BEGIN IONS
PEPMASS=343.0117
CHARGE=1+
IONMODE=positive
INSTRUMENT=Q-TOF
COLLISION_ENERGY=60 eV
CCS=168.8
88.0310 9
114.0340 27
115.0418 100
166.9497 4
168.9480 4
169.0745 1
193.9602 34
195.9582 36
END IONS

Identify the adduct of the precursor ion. [M+H]+
Monoisotopic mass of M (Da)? 342.0038
What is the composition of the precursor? C13H16BrN2O2S+
Which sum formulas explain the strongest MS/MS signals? 193.9602 C8H5BrN+; 115.0418 C8H5N+; 114.0340 C8H4N+
Identify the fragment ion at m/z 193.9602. C8H5BrN+
Fragment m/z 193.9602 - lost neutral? C5H11NO2S
Chemical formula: C13H15BrN2O2S
Note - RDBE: 7
List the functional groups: tertiary amine, nitrile, benzene ring, aryl bromide
SMILES: CN(Cc1cc(C#N)ccc1Br)C1CCS(=O)(=O)C1
Library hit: 4-bromo-3-{[(1,1-dioxo-1lambda6-thiolan-3-yl)(methyl)amino]methyl}benzonitrile
